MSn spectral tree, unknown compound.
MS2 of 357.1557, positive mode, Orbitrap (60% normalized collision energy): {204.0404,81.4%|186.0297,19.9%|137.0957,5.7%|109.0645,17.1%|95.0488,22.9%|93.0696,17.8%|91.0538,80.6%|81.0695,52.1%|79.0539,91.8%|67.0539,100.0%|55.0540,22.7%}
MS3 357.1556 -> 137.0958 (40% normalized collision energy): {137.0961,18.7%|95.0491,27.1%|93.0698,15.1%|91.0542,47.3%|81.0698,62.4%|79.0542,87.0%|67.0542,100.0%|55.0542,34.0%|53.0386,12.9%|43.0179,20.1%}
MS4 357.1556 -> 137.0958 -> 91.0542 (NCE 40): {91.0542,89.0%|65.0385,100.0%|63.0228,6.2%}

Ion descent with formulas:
C18H21N4O4+ -(C9H8N4O3)-> C9H13O+ -(C2H6O)-> C7H7+
Adduct: [M+H]+
Formula: C18H20N4O4
Smiles: Cc1cc(C(=O)NC2C3CCOC3C23CCC3)nc2[nH]c(=O)[nH]c(=O)c12
